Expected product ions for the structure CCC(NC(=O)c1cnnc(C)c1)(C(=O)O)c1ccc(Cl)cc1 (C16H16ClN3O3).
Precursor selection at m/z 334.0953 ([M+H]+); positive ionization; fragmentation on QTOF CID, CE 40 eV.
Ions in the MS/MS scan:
LARGE, 30-100% | 138.066 [C6H8N3O+]
MEDIUM, 5-30% | 121.040 [C6H5N2O+]	95.061 [C5H7N2+]	123.092	259.051	206.037 [C11H9ClNO+]	288.090 [C15H15ClN3O+]	123.056 [C6H7N2O+]	93.045 [C5H5N2+]
SMALL, 0-5% | 138.011 [C7H5ClN+]	96.081	168.058 [C9H11ClN+]
